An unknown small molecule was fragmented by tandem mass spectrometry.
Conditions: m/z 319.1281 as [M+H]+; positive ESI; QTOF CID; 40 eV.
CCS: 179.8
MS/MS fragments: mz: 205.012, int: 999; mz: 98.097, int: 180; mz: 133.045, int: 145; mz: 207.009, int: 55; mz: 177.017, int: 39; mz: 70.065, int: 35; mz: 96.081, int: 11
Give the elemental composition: C17H19FN2OS
What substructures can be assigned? amide, tertiary amine, benzene ring, piperidine, thiophene, aryl fluoride
Resolved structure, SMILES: CN1CCC(NC(=O)c2ccc(-c3ccc(F)cc3)s2)CC1
Name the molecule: 5-(4-fluorophenyl)-N-(1-methylpiperidin-4-yl)thiophene-2-carboxamide
